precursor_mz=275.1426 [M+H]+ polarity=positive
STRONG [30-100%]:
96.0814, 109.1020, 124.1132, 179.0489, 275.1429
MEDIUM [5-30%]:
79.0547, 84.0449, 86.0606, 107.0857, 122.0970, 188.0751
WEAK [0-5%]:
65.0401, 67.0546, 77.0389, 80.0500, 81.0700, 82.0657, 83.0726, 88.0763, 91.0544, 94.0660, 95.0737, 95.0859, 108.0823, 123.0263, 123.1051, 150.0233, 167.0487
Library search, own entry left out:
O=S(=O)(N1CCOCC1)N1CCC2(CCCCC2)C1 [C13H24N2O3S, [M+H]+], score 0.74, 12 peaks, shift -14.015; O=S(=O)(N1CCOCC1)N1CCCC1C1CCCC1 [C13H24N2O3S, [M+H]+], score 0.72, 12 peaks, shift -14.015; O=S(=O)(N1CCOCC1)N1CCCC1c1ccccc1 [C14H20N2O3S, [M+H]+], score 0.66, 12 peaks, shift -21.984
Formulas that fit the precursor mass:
C12H22N2O3S (+0.8 ppm), C12H20ClFN4 (-2.7 ppm), C15H18F4 (+3.1 ppm), C13H23O4P (+7.0 ppm), C10H21F3N2OS (+9.7 ppm); 19 CHNOPSFCl formulas within 10 ppm
Chemical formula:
C12H22N2O3S
Q: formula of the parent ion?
C12H23N2O3S+
Degrees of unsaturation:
3
What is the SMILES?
O=S(=O)(N1CCOCC1)N1CCCC2CCCC21
Instrument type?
Bruker timsTOF Pro 2
Energy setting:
20/40/60 eV combined
CCS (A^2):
157.5
